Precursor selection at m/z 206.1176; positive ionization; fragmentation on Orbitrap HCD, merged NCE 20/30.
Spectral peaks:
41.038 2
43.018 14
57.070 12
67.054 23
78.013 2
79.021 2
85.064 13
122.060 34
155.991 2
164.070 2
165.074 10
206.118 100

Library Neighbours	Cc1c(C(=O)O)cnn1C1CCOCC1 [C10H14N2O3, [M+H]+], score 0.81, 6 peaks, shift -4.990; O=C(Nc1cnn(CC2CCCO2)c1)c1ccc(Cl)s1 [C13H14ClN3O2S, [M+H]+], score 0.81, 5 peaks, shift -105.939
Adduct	[M+H-H2O]+
Formula	C12H17NO3
Diagnostic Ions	57.070 = butyl cation
Rdbe	5
Smiles	C(=O)(O)c1cc(C)n(C2CCCOC2)c1C
